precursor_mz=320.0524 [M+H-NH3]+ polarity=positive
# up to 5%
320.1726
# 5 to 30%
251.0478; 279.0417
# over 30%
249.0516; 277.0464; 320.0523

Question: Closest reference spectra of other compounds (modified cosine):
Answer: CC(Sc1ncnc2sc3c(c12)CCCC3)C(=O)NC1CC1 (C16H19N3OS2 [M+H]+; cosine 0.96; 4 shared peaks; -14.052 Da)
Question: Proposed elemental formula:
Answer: C14H16N4O2S2
Question: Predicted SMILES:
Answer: CC(Sc1ncnc2sc3c(c12)CCCC3)C(=O)NC(N)=O
Question: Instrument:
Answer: Bruker timsTOF Pro 2
Question: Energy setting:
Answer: 20 eV
Question: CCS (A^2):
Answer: 168.2
